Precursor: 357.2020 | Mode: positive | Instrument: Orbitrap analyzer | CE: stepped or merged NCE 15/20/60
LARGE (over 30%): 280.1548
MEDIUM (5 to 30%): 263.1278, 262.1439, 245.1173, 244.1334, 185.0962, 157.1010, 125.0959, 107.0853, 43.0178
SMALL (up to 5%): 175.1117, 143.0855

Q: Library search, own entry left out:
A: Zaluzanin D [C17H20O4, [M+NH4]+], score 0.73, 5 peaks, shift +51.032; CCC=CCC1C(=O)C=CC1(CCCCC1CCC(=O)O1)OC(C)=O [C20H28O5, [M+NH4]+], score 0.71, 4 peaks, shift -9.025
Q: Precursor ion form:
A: [M+NH4]+
Q: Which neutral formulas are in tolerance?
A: C17H25NO6 (0.0 ppm), C11H26FN7S2 (+1.9 ppm), C14H26FNO7 (-3.4 ppm); 18 CHNOPSFCl formulas within 5 ppm
Q: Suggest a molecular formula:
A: C17H25NO6
Q: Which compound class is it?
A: Piperidinones
Q: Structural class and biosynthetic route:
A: Alkaloids; Lysine alkaloids
Q: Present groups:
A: ester; imide; ketone; alcohol
Q: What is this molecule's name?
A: Acetoxycycloheximide
Q: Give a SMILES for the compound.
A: CC(=O)OC1(C)CC(C)C(=O)C(C(O)CC2CC(=O)NC(=O)C2)C1
